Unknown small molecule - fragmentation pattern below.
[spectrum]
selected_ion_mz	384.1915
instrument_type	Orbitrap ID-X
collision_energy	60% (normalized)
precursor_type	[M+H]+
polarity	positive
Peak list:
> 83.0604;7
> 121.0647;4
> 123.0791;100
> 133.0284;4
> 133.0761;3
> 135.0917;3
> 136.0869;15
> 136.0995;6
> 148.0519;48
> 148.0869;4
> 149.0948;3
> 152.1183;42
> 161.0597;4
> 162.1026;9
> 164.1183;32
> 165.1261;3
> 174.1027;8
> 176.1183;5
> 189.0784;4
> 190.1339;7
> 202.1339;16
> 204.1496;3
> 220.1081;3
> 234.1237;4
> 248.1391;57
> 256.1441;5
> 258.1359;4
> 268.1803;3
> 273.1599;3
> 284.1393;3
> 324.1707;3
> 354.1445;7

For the [M+H]+ case the neutral comes to 384.1915 - 1.0073 = 383.1842 Da.
Candidate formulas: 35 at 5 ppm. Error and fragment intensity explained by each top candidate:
C21H25N3O4 -0.7 ppm, 100%
C16H26ClN7O2 +1.5 ppm, 97%
C15H26N7O3P +2.0 ppm, 100%
C14H25N9O2S -2.5 ppm, 98%
C14H22FN9O3 +3.3 ppm, 98%
Fragment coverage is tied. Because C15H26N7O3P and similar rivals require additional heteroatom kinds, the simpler C21H25N3O4 is chosen (-0.7 ppm; RDBE 11).
Fragment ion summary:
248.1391 C13H18N3O2+, loss of C8H8O2
202.1339 C12H16N3+, loss of C9H10O4
164.1183 C9H14N3+, loss of C12H12O4
152.1183 C8H14N3+, loss of C13H12O4
148.0519 C9H8O2+, loss of C12H18N3O2
136.0869 C7H10N3+, loss of C14H16O4
123.0791 C6H9N3+, loss of C15H17O4
Product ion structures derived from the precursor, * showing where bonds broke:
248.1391 *C1CN(c2cc(C)nc(CCC)n2)CC1(*)C(=O)O
152.1183 *N(*)c1cc(C)nc(CCC)n1
Match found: C21H25N3O4 / CCCc1nc(C)cc(N2CC3c4cccc(OC)c4OCC3(C(=O)O)C2)n1
